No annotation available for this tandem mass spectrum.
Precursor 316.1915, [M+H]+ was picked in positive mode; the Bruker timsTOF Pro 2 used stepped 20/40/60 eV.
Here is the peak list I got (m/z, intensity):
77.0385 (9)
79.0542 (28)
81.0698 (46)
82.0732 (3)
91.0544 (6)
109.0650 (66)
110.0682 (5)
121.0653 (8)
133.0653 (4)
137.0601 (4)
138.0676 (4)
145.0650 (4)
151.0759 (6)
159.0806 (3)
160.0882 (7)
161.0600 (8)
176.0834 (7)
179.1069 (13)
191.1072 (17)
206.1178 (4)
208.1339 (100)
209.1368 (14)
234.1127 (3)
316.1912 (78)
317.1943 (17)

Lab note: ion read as [M+H]+, so M = 316.1915 - 1.0073 = 315.1842 Da.
My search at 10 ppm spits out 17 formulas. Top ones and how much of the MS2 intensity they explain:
C12H25N7OS +0.3 ppm, 88%
C19H25NO3 +2.5 ppm, 90%
C14H26ClN5O +5.2 ppm, 87%
C13H26N5O2P +5.7 ppm, 87%
C12H22FN7O2 +7.4 ppm, 87%
Top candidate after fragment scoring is C19H25NO3 at +2.5 ppm with RDBE 8.
Subformula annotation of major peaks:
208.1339 C12H18NO2+, loss of C7H8O
191.1072 C12H15O2+, loss of C7H11NO
109.0650 C7H9O+, loss of C12H17NO2
81.0698 C6H9+, loss of C13H17NO3
79.0542 C6H7+, loss of C13H19NO3
Substructures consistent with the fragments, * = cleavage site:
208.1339 *N1CCC(c2cc(OC)cc(OC)c2)C1
191.1072 *CCC(C*)c1cc(OC)cc(OC)c1
109.0650 *C(=O)C1C2CCCC21
81.0698 *C1C2CCCC12
Name: 1-{bicyclo[3.1.0]hexane-6-carbonyl}-3-(3,5-dimethoxyphenyl)pyrrolidine; Formula: C19H25NO3; SMILES: COc1cc(OC)cc(C2CCN(C(=O)C3C4CCCC43)C2)c1
